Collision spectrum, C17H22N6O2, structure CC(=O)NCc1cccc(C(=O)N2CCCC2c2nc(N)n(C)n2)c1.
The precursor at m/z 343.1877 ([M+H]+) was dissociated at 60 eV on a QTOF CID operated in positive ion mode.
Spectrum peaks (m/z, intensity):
106.066: 100 [C7H8N+]
134.060: 25 [C8H8NO+]
79.055: 24 [C6H7+]
77.039: 23 [C6H5+]
176.071: 11 [C10H10NO2+]
107.049: 6 [C7H7O+]
151.098: 6 [C7H11N4+]
91.055: 5 [C7H7+]
